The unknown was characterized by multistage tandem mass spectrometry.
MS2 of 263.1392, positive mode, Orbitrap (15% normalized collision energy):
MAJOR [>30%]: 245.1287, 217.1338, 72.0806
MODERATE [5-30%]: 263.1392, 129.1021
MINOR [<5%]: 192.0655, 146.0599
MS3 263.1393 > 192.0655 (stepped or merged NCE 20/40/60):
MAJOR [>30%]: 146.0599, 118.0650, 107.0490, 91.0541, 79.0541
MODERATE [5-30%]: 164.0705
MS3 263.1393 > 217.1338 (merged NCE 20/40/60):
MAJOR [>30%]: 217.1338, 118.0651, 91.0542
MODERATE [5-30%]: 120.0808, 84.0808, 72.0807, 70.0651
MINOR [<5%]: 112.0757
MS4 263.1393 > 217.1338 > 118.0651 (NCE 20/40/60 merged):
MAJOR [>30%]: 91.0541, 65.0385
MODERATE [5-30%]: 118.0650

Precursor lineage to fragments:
C14H19N2O3+ -(C4H9N)-> C10H10NO3+
C14H19N2O3+ -(CH2O2)-> C13H17N2O+ -(C5H9NO)-> C8H8N+
ADDUCT	[M+H]+
FORMULA	C14H18N2O3
SMILES	O=C(NCC(=O)N1CCCC1)C(O)c1ccccc1
